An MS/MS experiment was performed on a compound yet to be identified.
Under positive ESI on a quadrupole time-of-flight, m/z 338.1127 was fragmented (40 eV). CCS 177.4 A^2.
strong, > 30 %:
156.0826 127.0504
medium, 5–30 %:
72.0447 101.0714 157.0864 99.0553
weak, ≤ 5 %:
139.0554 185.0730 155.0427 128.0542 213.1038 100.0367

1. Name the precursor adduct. [M+H]+
2. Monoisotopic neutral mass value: 337.1050
3. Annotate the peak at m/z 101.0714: C4H9N2O+
4. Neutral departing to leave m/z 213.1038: C3H2F3NO
5. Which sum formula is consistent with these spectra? C13H15F4N3O3
6. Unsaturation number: 6
7. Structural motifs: amide; urea; benzene ring; trifluoromethyl; aryl fluoride
8. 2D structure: O=C(CNC(=O)NCCOc1ccc(F)cc1)NCC(F)(F)F
